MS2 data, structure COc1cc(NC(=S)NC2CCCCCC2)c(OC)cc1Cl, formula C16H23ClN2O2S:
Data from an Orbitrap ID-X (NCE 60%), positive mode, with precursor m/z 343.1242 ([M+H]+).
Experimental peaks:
55.054  50 "C4H7+"
97.101  7 "C7H13+"
138.055  6 "C7H8NO2+"
153.078  6
158.000  9
173.024  100 "C7H8ClNO2+"
188.047  15 "C8H11ClNO2+"
214.980  16 "C8H6ClNO2S+"
